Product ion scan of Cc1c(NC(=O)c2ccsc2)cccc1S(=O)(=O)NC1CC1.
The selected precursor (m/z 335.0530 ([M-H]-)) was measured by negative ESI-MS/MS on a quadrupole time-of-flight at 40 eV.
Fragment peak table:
s (30-100%):
215.041
m (5-30%):
82.997, 104.051, 126.002, 131.038, 197.031, 251.050
w (0-5%):
132.046, 196.006, 208.043, 214.035, 280.010
